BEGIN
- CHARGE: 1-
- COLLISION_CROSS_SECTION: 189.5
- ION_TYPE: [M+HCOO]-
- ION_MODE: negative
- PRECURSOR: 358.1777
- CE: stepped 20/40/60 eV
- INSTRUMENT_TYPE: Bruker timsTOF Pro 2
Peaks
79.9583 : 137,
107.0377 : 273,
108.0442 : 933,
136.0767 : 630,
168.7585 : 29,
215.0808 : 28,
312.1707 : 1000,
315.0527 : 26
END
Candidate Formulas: C10H25ClFN7O (+0.6 ppm), C18H23N3O2 (+1.5 ppm), C12H25F2N3O4 (-5.8 ppm), C15H27N3O2S (-9.3 ppm); 25 CHNOPSFCl formulas within 10 ppm
Formula: C18H23N3O2
Precursor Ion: C19H24N3O4-
Smiles: CCOc1cccc(CC(=O)NC(C)CNc2ccccc2)n1
